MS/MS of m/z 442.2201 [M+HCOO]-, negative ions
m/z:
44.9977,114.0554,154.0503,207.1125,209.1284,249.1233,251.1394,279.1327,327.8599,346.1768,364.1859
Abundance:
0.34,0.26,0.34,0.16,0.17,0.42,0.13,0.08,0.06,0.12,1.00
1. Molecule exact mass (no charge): 397.2213
2. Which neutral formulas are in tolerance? C18H37FNO3PS (+0.8 ppm), C19H31N3O6 (+1.5 ppm), C20H29F6N (+3.7 ppm); 29 CHNOPSFCl formulas within 5 ppm
3. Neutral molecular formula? C19H31N3O6
4. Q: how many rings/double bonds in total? 6
5. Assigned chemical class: Amino acids, peptides, and analogues
6. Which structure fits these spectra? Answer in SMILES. C(=O)(NC(C(=O)N1CCCC1C(=O)OC)C(C)CC)C1OC1C(=O)NCCC
7. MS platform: Orbitrap ID-X
8. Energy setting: NCE 20%
